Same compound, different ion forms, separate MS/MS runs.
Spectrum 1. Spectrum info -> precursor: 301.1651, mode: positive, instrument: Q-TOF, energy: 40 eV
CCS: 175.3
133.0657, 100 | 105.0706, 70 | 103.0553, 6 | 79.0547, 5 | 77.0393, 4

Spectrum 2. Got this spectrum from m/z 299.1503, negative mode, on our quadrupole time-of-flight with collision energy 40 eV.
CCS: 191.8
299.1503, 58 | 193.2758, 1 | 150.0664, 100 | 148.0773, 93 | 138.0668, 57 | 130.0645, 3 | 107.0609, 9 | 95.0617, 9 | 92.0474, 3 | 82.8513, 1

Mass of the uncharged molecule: 300.1578 from 301.1651 as [M+H]+, 300.1576 from 299.1503 as [M-H]-.
FORMULA: C16H20N4O2
FRAGMENTS: from the [M-H]- precursor, 150.0664 C7H8N3O-; 148.0773 C9H10NO-; 138.0668 C6H8N3O-
SMILES: Cc1cccc(C(=O)N2CCC(c3nc(=O)[nH][nH]3)CC2)c1C
NAME: 5-[1-(2,3-dimethylbenzoyl)piperidin-4-yl]-2,3-dihydro-1H-1,2,4-triazol-3-one
